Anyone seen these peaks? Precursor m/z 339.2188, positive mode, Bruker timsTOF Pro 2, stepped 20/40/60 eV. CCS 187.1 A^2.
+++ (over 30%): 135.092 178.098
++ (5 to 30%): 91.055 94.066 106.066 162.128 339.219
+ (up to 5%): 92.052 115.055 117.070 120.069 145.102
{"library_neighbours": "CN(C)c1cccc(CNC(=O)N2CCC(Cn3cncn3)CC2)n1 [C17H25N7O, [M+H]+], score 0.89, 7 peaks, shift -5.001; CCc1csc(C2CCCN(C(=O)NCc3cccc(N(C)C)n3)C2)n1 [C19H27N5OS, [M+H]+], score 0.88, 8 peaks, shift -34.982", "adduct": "[M+H]+", "formula": "C20H26N4O", "precursor_ion": "C20H27N4O+", "diagnostic_ions": "91.055 = benzyl/tropylium", "smiles": "CN(C)c1cccc(CNC(=O)N2CCC(Cc3ccccc3)C2)n1", "name": "3-benzyl-N-{[6-(dimethylamino)pyridin-2-yl]methyl}pyrrolidine-1-carboxamide"}
